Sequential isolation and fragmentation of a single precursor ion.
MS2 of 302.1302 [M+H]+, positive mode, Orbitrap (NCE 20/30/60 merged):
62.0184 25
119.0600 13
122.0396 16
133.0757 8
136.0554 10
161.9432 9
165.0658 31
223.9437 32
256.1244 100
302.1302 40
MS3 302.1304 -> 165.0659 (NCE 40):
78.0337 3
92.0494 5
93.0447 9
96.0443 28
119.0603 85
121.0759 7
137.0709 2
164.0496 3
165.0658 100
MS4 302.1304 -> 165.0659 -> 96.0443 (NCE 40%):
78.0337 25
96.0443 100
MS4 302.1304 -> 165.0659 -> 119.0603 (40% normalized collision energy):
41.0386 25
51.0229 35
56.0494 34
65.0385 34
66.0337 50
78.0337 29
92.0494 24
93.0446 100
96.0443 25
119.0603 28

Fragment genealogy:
C16H17FN3O2+ -(C8H8FN)-> C8H9N2O2+ -(C3H3NO)-> C5H6NO+
C16H17FN3O2+ -(C8H8FN)-> C8H9N2O2+ -(CH2O2)-> C7H7N2+
FORMULA: C16H16FN3O2
SMILES: O=C(O)c1cccc(N2CCN(c3ccc(F)cc3)CC2)n1
